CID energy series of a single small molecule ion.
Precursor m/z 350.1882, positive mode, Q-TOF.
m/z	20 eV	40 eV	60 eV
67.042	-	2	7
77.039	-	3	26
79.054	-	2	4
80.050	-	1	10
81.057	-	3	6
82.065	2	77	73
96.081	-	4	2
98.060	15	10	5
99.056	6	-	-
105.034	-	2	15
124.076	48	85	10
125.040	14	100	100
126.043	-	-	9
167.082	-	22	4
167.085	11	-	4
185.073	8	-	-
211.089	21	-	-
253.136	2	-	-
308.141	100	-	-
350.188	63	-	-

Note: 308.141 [C15H19FN3O3+] is the top peak at low CE, replaced by 125.040 [C7H6FO+] once the energy is high.
Question: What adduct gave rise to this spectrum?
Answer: [M+H]+
Question: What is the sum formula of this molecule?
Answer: C18H24FN3O3
Question: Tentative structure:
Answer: Cc1noc(C)c1C(C)NC(=O)NCc1ccc(OC(C)C)c(F)c1
